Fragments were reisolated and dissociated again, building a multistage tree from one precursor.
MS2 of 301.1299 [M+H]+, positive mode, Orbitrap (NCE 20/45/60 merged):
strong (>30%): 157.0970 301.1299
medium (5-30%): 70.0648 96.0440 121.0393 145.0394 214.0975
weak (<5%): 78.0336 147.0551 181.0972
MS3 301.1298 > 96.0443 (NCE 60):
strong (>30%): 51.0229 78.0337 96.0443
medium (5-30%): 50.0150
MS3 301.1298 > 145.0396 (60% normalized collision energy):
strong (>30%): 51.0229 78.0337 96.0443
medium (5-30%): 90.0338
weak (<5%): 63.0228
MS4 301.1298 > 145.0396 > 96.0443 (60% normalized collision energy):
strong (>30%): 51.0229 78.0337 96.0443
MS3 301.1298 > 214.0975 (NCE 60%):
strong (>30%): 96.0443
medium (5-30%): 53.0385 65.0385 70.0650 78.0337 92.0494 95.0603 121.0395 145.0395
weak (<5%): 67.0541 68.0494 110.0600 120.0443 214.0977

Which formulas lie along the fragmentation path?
C15H17N4O3+ -(C10H11N3O2)-> C5H6NO+
C15H17N4O3+ -(C7H12N2O2)-> C8H5N2O+
C15H17N4O3+ -(C3H5NO2)-> C12H12N3O+
- Formula: C15H16N4O3
- Which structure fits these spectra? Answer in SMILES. O=C1OCCN1C1CCN(c2cc(=O)n3ccccc3n2)C1
